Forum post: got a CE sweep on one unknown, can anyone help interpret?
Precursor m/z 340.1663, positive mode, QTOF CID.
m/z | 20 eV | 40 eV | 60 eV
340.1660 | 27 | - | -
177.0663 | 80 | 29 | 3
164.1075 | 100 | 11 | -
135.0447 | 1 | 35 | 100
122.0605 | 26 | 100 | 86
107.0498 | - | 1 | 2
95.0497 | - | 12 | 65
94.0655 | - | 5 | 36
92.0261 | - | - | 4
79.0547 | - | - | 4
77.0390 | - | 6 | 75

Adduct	[M+H]+
Formula	C19H21N3O3
Name	N-{[5-(2-methoxyphenyl)-1,3,4-oxadiazol-2-yl]methyl}-2-(propan-2-yloxy)aniline
Smiles	COc1ccccc1-c1nnc(CNc2ccccc2OC(C)C)o1
